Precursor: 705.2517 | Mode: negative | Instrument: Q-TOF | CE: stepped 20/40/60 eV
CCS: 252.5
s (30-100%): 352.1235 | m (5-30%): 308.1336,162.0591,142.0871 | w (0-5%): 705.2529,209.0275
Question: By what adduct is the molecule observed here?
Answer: [2M-H]-
Question: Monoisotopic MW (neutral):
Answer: 353.1297
Question: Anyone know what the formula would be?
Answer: C17H23NO5S
Question: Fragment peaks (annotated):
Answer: 352.1235 C17H22NO5S-, 308.1336 C16H22NO3S-, 162.0591 C6H12NO2S-, 142.0871 C7H12NO2-
Question: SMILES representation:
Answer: O=C(O)CC1CCCCN1S(=O)(=O)CCc1ccc2c(c1)CCO2
Question: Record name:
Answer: 2-{1-[2-(2,3-dihydro-1-benzofuran-5-yl)ethanesulfonyl]piperidin-2-yl}acetic acid
